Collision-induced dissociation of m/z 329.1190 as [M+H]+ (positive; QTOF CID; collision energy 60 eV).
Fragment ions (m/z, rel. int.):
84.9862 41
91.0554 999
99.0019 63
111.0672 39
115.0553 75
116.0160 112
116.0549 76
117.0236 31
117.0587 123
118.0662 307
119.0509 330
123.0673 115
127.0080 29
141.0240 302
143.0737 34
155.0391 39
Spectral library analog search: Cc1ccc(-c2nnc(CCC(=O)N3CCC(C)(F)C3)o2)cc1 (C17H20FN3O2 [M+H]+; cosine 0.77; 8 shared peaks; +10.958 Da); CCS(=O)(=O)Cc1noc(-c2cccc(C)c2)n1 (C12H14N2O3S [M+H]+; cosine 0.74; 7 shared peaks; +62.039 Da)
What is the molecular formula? C15H16N6OS
Enter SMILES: C=CCn1c(N)nnc1SCc1noc(-c2ccccc2C)n1
